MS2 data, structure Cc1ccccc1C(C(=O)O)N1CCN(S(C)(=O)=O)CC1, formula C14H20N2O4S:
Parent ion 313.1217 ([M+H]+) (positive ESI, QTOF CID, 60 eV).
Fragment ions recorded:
Mass | Abundance | Ion
:-: | :-: | :-:
77.039 | 1.00 | C6H5+
79.055 | 0.08 | C6H7+
85.077 | 0.15 | C4H9N2+
87.092 | 0.04 | C4H11N2+
91.055 | 0.69 | C7H7+
93.071 | 0.69 | C7H9+
103.055 | 0.70 | C8H7+
121.065 | 0.15 | C8H9O+
Collision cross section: 170.6
